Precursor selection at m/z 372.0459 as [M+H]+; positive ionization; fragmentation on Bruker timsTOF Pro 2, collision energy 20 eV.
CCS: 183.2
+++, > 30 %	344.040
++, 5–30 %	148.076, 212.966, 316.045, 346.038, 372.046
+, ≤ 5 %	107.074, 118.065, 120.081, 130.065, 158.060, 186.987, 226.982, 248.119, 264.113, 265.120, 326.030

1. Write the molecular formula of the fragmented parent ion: C16H15BrN5O+
2. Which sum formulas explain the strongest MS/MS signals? 212.966 C7H6BrN2O+; 186.987 C6H8BrN2+
3. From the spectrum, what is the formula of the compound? C16H14BrN5O
4. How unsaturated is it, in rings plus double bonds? 12
5. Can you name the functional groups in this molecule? amide, benzene ring, pyridine, aryl bromide
6. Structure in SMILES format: Cc1cccc(-n2cc(C(=O)Nc3ccc(Br)c(C)n3)nn2)c1
